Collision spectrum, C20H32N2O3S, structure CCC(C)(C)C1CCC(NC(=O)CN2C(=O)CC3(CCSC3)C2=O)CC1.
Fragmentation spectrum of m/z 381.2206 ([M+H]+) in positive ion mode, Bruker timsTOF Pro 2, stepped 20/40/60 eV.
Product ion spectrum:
{71.086; 5 "C5H11+" / 83.086; 8 "C6H11+" / 97.102; 15 "C7H13+" / 99.027; 20 "C5H7S+" / 113.042; 3 "C6H9S+" / 124.076; 4 "C7H10NO+" / 127.022; 9 "C6H7OS+" / 142.033; 4 "C6H8NOS+" / 156.049; 5 "C7H10NOS+" / 170.191; 2 "C11H24N+" / 184.044; 57 "C8H10NO2S+" / 186.040; 4 / 212.038; 24 "C9H10NO3S+" / 229.065; 37 / 231.061; 2 / 381.222; 100 "C20H33N2O3S+"}
Ion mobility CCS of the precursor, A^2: 202.3
